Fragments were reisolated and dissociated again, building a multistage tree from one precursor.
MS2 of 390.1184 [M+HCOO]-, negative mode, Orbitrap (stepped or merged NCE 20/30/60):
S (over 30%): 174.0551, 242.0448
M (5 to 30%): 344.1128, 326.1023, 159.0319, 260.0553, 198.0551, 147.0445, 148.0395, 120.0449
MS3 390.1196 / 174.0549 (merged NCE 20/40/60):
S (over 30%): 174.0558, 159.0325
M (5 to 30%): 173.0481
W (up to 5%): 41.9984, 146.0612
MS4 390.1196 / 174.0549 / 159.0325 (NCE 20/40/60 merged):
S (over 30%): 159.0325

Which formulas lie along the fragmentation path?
C19H20NO8-, minus C9H12O6 gives C10H8NO2-, minus CH3 gives C9H5NO2-
1. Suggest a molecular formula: C18H19NO6
2. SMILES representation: CC1=C(C(=O)OCC2CCCO2)C2(O)C(=O)c3ccccc3C2(O)N1
